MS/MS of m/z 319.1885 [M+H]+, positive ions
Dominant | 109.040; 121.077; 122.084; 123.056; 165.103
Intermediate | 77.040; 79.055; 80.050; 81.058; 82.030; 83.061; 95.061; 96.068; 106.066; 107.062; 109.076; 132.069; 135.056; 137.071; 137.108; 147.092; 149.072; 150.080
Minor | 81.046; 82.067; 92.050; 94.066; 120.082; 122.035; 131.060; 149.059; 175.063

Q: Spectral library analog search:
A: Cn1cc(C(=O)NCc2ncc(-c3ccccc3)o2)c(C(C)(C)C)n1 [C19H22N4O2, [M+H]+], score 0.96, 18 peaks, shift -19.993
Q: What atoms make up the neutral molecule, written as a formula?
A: C15H22N6O2
Q: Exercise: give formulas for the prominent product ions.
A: 165.103 C9H13N2O+, 147.092 C9H11N2+, 132.069 C8H8N2+, 123.056 C6H7N2O+, 122.084 C7H10N2+, 121.077 C7H9N2+, 109.040 C5H5N2O+, 106.066 C7H8N+
Q: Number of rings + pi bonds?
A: 8
Q: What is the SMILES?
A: CNC(=O)Cn1cc(NC(=O)c2cn(C)nc2C(C)(C)C)cn1
Q: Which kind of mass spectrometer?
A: Bruker timsTOF Pro 2
Q: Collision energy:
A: 60 eV
Q: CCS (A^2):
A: 188.0
